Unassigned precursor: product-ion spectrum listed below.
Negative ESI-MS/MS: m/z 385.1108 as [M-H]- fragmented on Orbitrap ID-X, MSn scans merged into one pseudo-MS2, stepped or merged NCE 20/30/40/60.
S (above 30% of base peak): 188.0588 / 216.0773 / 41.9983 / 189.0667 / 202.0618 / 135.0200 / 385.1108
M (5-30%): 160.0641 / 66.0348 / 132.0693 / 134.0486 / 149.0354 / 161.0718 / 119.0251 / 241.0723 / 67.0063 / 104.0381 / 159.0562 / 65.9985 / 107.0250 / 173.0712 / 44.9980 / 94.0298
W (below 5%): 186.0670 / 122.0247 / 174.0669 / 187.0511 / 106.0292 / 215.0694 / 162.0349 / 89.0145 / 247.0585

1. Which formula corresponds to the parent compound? C19H16F2N4O3
2. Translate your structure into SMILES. C1CC1c1noc(-c2ccc(=O)n(CC(=O)NCc3ccc(F)cc3F)c2)n1
